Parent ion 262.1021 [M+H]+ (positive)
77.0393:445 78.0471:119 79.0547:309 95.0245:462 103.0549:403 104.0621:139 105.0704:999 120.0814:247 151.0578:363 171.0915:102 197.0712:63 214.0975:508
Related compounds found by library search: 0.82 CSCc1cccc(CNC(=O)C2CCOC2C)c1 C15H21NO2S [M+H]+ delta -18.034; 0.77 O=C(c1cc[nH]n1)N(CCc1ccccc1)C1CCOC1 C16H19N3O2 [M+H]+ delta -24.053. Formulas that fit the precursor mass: C5H17ClFN7S (+3.7 ppm), C13H15N3OS (+4.8 ppm), C7H18Cl2FN5 (+9.6 ppm), C10H11N7O2 (-10.0 ppm); 23 CHNOPSFCl formulas within 10 ppm. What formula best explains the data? C13H15N3OS. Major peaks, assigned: 214.0975 C12H12N3O+; 105.0704 C8H9+; 95.0245 C4H3N2O+. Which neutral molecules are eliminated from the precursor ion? CH4S (methanethiol) to 214.0975. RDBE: 8. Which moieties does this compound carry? amide, thioether, benzene ring, pyrazole. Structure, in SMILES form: CSCc1cccc(CNC(=O)c2cc[nH]n2)c1. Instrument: Bruker timsTOF Pro 2. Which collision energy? stepped 20/40/60 eV.
